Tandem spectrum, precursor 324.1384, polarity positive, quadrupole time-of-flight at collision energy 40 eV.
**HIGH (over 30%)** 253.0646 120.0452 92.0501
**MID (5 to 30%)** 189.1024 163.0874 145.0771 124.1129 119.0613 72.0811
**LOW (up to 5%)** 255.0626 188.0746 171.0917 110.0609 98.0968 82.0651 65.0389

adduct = [M+H]+
formula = C15H21N3O3S
smiles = Cc1cccc(C(=O)NC2CS(=O)(=O)CC2N2CCCC2)n1
